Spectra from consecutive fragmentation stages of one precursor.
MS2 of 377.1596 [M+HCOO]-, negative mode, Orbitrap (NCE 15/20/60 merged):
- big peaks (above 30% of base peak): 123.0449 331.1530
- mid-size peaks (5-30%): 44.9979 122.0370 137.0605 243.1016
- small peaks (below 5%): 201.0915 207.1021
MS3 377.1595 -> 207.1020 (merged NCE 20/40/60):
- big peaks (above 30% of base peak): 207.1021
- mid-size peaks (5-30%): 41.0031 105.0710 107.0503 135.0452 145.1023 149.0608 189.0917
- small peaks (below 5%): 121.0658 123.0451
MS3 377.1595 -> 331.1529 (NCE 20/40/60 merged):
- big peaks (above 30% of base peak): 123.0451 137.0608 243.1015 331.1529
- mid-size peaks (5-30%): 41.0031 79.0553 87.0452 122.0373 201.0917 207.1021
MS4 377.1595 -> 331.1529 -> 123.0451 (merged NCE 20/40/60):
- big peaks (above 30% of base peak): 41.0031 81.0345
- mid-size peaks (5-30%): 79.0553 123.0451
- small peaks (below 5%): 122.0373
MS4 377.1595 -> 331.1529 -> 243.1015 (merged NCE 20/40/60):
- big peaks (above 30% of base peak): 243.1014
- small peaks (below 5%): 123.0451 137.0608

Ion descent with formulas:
C20H25O7- -(C8H10O4)-> C12H15O3-
C20H25O7- -(CH2O2)-> C19H23O5- -(C12H16O3)-> C7H7O2-
C20H25O7- -(CH2O2)-> C19H23O5- -(C4H8O2)-> C15H15O3-
Formula	C19H24O5
Class	Benzene and substituted derivatives / Diphenylethers
Smiles	Cc1cc(O)cc(Oc2cc(C)c(CC(O)C(C)(C)O)c(O)c2)c1
